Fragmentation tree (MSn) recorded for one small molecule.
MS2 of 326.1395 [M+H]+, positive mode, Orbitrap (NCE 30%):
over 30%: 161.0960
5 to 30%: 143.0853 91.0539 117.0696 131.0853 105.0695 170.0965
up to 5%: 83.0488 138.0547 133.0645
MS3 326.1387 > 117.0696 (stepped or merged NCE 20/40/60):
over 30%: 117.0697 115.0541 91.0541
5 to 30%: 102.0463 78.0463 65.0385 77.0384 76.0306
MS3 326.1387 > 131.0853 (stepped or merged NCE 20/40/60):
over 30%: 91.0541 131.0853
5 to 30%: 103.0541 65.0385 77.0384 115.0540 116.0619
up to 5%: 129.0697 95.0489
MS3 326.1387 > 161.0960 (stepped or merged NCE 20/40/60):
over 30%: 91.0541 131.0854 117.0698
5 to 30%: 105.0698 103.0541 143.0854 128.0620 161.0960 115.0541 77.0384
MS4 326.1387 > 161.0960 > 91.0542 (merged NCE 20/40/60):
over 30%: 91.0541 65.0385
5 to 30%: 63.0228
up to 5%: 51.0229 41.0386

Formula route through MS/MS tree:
C19H20NO4+ -(C10H11NO4)-> C9H9+
C19H20NO4+ -(C9H9NO4)-> C10H11+
C19H20NO4+ -(C8H7NO3)-> C11H13O+ -(C4H6O)-> C7H7+
Elemental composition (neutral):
C19H19NO4
Canonical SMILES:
O=C(Nc1ccc2c(c1)OCO2)C1(c2ccccc2)CCOCC1
